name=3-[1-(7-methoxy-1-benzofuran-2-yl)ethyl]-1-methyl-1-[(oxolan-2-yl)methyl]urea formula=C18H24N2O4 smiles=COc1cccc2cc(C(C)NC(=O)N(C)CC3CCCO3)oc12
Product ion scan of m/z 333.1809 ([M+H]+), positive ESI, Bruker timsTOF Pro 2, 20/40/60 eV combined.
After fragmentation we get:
data:
  - mz: 85.065
    intensity: 13.5
  - mz: 91.055
    intensity: 12.4
  - mz: 115.055
    intensity: 9.0
  - mz: 116.108
    intensity: 100.0
  - mz: 132.057
    intensity: 10.9
  - mz: 142.087
    intensity: 25.7
  - mz: 160.053
    intensity: 13.7
  - mz: 175.076
    intensity: 75.5
Collision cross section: 180.4
